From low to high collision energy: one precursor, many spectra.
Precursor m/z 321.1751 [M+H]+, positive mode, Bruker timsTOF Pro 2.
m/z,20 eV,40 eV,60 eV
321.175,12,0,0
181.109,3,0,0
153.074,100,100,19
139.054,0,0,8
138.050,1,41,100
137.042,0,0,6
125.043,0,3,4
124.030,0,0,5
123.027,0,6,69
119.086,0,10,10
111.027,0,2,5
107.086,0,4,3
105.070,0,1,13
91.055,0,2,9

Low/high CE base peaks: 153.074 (C9H13S+) / 138.050 (C8H10S+).
Fragments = 153.074 C9H13S+, 138.050 C8H10S+, 123.027 C7H7S+
Formula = C16H24N4OS
Smiles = Cn1cnnc1C1CN(Cc2ccc(C(C)(C)C)s2)CCO1
